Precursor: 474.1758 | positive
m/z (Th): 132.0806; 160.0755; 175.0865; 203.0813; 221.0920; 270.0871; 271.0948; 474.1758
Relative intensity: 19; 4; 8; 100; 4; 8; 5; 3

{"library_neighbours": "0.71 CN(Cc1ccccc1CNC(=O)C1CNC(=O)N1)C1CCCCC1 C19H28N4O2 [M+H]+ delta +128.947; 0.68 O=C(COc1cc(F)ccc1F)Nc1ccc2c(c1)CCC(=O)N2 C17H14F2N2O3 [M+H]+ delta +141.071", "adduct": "[M+H]+", "formula": "C25H23N5O5", "fragments": "270.0871 C14H12N3O3+, 203.0813 C11H11N2O2+, 175.0865 C10H11N2O+, 160.0755 C10H10NO+, 132.0806 C9H10N+", "smiles": "Cc1cc(-c2cc(C(=O)NCc3cccc(C4(C)NC(=O)NC4=O)c3)c3c(C)noc3n2)c(C)o1", "instrument": "Orbitrap ID-X", "collision_energy": "NCE 30%"}
